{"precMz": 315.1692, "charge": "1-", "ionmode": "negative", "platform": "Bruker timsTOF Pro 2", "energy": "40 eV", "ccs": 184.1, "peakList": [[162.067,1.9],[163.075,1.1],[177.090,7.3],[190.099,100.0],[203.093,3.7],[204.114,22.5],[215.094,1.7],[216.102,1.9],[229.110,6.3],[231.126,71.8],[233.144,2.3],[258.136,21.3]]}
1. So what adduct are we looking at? [M-H]-
2. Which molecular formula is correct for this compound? C14H20N8O
3. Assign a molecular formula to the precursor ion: C14H19N8O-
4. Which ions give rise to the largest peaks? 231.126 C12H15N4O-; 204.114 C11H14N3O-; 203.093 C10H11N4O-; 190.099 C10H12N3O-
5. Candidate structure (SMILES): Cn1nnnc1N1CCC(c2cc(O)nc(N3CCCC3)n2)C1
